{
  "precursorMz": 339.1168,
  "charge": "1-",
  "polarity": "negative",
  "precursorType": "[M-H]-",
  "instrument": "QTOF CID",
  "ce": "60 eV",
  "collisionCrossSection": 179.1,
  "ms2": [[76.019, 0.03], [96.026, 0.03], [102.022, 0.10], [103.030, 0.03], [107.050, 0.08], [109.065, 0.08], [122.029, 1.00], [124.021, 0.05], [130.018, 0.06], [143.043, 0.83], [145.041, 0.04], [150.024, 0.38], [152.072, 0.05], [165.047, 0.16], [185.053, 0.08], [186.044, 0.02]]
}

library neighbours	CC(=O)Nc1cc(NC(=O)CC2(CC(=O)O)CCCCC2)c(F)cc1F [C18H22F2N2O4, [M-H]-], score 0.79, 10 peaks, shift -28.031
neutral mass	340.1235
formula	C16H18F2N2O4
smiles	CC(=O)Nc1cc(NC(=O)CC2(C(=O)O)CCCC2)c(F)cc1F
